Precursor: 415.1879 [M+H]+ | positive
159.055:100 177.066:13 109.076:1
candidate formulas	C23H22N6O2 (+0.5 ppm), C17H28Cl2N8 (-1.9 ppm), C13H31N6O5PS (-1.9 ppm), C15H26N8O4S (+2.1 ppm); 62 CHNOPSFCl formulas within 5 ppm
formula	C23H22N6O2
smiles	Cc1cc(NC(=O)c2nn(C)c3ccccc23)ccc1NC(=O)c1cnc2n1CCC2
instrument	Orbitrap ID-X
collision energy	NCE 45
